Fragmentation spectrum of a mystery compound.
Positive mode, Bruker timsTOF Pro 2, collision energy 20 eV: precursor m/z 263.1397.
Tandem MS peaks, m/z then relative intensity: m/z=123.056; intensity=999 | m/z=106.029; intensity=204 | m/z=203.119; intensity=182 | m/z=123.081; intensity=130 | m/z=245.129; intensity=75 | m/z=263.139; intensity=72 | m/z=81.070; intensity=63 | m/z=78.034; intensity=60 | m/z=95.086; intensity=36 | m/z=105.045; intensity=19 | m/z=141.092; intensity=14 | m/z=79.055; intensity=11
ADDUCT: [M+H]+
NEUTRAL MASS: 262.1317
PRECURSOR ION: C14H19N2O3+
FRAGMENTS: 245.129 C14H17N2O2+; 203.119 C12H15N2O+; 123.081 C8H11O+; 123.056 C6H7N2O+; 106.029 C6H4NO+
NEUTRAL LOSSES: H2O (water) to 245.129; C2H4O2 (acetic acid) to 203.119
FORMULA: C14H18N2O3
RDBE: 7
GROUPS: carboxylic acid, amide, pyridine
SMILES: N(C(=O)c1ccccn1)C1(CC(=O)O)CCCCC1
